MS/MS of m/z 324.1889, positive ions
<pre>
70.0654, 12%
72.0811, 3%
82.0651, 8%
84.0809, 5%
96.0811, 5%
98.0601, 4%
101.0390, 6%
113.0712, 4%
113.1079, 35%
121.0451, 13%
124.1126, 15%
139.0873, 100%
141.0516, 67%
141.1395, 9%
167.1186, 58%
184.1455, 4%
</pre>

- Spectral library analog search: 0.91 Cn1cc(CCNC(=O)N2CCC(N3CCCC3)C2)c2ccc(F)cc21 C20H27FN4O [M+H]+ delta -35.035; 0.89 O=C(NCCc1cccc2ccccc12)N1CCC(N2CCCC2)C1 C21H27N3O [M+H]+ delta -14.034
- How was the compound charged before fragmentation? [M+H]+
- Formulas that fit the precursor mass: C17H23F2N3O (+2.2 ppm), C17H26FN3S (-4.7 ppm), C14H30ClN3OS (+5.6 ppm), C11H26ClN7O2 (-6.3 ppm), C10H20F3N9 (+7.0 ppm); 21 CHNOPSFCl formulas within 10 ppm
- What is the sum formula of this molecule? C17H23F2N3O
- Precursor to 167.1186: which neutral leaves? C8H9F2N
- Give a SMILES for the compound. CC(NC(=O)N1CCC(N2CCCC2)C1)c1ccc(F)cc1F
- Identity: N-[1-(2,4-difluorophenyl)ethyl]-[1,3'-bipyrrolidine]-1'-carboxamide
- Instrument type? Bruker timsTOF Pro 2
- CE: 40 eV
- Collision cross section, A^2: 174.9
